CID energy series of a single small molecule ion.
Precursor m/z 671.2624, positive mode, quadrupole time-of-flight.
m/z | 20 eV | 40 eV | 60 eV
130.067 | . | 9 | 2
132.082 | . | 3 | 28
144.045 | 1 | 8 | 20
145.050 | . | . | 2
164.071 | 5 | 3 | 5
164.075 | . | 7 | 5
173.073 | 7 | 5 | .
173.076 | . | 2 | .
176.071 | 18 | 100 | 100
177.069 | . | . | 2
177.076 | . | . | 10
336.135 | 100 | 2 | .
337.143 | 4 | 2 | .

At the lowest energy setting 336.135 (C19H18N3O3+) is the base peak; at the highest, 176.071 (C10H10NO2+) is.
Ion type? [2M+H]+
Exercise: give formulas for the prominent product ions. 336.135 C19H18N3O3+, 176.071 C10H10NO2+, 144.045 C9H6NO+, 132.082 C9H10N+
What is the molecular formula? C19H17N3O3
Proposed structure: O=C(NCc1ccc(N2CCOC2=O)cc1)c1cc2ccccc2[nH]1
